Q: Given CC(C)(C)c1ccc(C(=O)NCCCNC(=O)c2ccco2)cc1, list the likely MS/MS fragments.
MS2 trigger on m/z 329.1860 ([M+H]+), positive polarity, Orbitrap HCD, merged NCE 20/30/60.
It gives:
large: m/z 329.186 [C19H25N2O3+]	161.096 [C11H13O+]
medium: m/z 218.154 [C14H20NO+]	152.070 [C8H10NO2+]	151.086 [C8H11N2O+]	146.072 [C10H10O+]	105.070	91.054
small: m/z 124.039 [C6H6NO2+]	118.077 [C9H10+]	95.012 [C5H3O2+]
